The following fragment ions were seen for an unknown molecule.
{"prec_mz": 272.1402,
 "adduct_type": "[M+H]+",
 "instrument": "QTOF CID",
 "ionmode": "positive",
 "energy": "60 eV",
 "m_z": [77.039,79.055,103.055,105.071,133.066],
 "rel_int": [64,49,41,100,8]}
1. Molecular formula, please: C15H17N3O2
2. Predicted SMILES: [nH]1c(CNC(=O)c2c(C)cccc2C)nc(C)cc1=O
3. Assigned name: 2,6-dimethyl-N-[(4-methyl-6-oxo-1,6-dihydropyrimidin-2-yl)methyl]benzamide
